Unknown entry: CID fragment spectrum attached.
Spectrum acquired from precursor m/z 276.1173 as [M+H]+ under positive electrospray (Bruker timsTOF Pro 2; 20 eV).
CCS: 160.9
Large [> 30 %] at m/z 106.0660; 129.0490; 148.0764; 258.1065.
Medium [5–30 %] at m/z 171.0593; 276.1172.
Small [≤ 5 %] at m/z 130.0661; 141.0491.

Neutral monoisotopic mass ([M+H]+): 276.1173 - 1.0073 = 275.1100 Da
Even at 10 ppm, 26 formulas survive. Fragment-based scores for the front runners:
C11H18FN3O2S -1.3 ppm, 99%
C14H17N3OS +2.9 ppm, 100%
C12H19FNO3P +5.0 ppm, 81%
C11H15F2N3O3 +6.8 ppm, 81%
C16H18ClNO +8.5 ppm, 79%
C14H17N3OS (+2.9 ppm, RDBE 8) gives the best fit to the product ions.
Candidate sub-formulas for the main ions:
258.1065 C14H16N3S+, loss of water (H2O)
148.0764 C9H10NO+, loss of C5H8N2S
129.0490 C5H9N2S+, loss of C9H9NO
106.0660 C7H8N+, loss of C7H10N2OS
Substructures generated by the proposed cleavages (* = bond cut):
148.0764 *Cc1ccccc1NC(C)=O
129.0490 *Nc1ncc(CC)s1
Confirmed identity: N-(2-{[(5-ethyl-1,3-thiazol-2-yl)amino]methyl}phenyl)acetamide, C14H17N3OS, CCc1cnc(NCc2ccccc2NC(C)=O)s1
